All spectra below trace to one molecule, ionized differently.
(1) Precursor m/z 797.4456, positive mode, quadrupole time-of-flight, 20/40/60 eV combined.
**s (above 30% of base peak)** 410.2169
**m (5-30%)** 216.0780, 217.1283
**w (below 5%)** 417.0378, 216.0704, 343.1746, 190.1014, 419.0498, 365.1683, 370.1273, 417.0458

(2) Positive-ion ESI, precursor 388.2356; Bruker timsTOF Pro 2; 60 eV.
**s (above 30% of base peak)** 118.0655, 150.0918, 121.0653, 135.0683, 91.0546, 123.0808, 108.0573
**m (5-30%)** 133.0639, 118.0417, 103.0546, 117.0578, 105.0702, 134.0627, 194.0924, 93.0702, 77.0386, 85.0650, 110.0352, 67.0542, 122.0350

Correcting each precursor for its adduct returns 387.2282 from 797.4456 as [2M+Na]+; 387.2283 from 388.2356 as [M+H]+.
1. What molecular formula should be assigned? C20H29N5O3
2. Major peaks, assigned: from the [2M+Na]+ precursor, 410.2169 C20H29N5NaO3+
3. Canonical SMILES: COc1cccc(C(CNC(=O)Nc2cnn(CC3CCCO3)c2)N(C)C)c1
